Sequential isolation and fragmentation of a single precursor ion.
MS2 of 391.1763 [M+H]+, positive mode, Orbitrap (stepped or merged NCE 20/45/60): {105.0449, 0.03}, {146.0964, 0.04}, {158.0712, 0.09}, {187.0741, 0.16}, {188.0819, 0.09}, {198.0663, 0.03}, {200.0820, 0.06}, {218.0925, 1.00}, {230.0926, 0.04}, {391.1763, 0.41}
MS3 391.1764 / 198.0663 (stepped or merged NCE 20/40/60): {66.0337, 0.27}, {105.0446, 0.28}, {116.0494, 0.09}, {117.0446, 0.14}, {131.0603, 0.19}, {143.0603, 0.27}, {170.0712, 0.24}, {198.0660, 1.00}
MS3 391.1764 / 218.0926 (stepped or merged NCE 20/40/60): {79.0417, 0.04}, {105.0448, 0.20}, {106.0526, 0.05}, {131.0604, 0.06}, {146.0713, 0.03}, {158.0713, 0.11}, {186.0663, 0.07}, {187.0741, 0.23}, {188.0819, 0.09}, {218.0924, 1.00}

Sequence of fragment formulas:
C22H23N4O3+, minus C11H15NO2 gives C11H8N3O+
C22H23N4O3+, minus C11H11NO gives C11H12N3O2+
1. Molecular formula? C22H22N4O3
2. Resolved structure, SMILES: COCc1cc(=O)n(CC(=O)Nc2ccc3c(c2)CCC3)c(-c2ccncc2)n1
